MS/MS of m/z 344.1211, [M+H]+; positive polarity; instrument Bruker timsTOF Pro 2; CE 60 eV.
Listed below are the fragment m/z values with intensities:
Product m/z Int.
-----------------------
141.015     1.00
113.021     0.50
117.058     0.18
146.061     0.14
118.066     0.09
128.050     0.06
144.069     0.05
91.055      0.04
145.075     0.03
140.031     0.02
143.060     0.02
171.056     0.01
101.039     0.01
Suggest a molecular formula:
C18H15F2N3O2
Report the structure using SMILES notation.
N(C)C(=O)Cn1ccc2ccc(NC(=O)c3cccc(F)c3F)cc21
